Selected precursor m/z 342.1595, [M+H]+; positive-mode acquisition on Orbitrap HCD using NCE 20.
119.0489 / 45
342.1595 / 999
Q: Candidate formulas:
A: C22H19N3O (-1.7 ppm), C12H25FN3O5P (+1.9 ppm), C11H21F6N3O2 (-4.6 ppm); 21 CHNOPSFCl formulas within 5 ppm
Q: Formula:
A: C22H19N3O
Q: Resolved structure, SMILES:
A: n1c(-c2ccccc2)c(NC(=O)c2cccc(C)c2)n2ccc(C)cc12
Q: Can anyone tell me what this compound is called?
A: 3-methyl-N-{7-methyl-2-phenylimidazo[1,2-a]pyridin-3-yl}benzamide
